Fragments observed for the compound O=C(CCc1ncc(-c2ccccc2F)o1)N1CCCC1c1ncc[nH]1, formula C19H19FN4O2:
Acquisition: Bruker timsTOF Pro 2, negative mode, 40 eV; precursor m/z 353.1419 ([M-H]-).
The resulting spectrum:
#1 92.025   3 = C4H2N3-
#2 106.055   2
#3 107.062   70 = C6H7N2-
#4 108.057   5 = C5H6N3-
#5 117.046   11 = C7H5N2-
#6 119.061   34 = C7H7N2-
#7 131.037   5
#8 132.046   2
#9 134.072   4 = C7H8N3-
#10 136.087   100 = C7H10N3-
#11 144.044   3 = C9H6NO-
#12 155.036   3
#13 170.061   45 = C11H8NO-
#14 182.073   2
#15 183.056   6 = C11H7N2O-
#16 185.036   42
#17 185.071   6 = C11H9N2O-
#18 195.057   2 = C12H7N2O-
#19 197.046   2 = C10H5N4O-
#20 213.067   30 = C12H9N2O2-
CCS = 181.9
